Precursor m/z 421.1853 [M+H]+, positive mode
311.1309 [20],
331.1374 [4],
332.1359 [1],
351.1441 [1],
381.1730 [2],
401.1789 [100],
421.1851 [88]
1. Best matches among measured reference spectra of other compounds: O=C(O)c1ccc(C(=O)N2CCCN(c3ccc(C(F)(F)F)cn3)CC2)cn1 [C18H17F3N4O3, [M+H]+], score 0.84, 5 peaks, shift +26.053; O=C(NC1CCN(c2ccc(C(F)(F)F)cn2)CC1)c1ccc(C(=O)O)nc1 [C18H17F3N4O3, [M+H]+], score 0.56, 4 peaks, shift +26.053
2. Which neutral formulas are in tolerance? C17H35Cl2FN2O2S (0.0 ppm), C21H23F3N4O2 (+1.7 ppm), C20H28ClF3N2O2 (-2.7 ppm), C19H29FO9 (-3.7 ppm), C23H24N4O4 (-4.1 ppm); 148 CHNOPSFCl formulas within 10 ppm
3. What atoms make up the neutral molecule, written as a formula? C21H23F3N4O2
4. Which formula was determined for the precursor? C21H24F3N4O2+
5. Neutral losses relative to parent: FH (hydrogen fluoride) to 401.1789
6. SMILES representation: CC(C)C(=O)Nc1cc(C(=O)N2CCN(c3ccc(C(F)(F)F)cc3)CC2)ccn1
7. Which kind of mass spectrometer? Bruker timsTOF Pro 2
8. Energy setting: 20 eV
9. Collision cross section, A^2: 190.1
